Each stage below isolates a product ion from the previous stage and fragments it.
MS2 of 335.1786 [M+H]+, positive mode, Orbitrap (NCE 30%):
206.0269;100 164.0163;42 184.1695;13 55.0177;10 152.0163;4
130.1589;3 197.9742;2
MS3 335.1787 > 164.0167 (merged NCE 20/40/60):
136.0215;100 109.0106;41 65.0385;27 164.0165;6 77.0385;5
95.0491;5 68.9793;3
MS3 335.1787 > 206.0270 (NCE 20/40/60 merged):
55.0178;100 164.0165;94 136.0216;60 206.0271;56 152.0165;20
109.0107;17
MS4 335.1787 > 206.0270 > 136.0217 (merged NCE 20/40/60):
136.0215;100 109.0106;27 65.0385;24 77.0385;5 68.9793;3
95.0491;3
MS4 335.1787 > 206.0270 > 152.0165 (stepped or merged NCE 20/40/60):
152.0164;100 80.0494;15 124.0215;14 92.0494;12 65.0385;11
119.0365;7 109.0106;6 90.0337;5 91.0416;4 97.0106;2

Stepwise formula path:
C18H27N2O2S+ -(C10H21NO)-> C8H6NOS+
C18H27N2O2S+ -(C8H19N)-> C10H8NO2S+ -(C3H2O2)-> C7H6NS+
C18H27N2O2S+ -(C8H19N)-> C10H8NO2S+ -(C3H2O)-> C7H6NOS+
1. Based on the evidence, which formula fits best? C18H26N2O2S
2. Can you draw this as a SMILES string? CCCCN(CCCC)C(=O)CCn1c(=O)sc2ccccc21
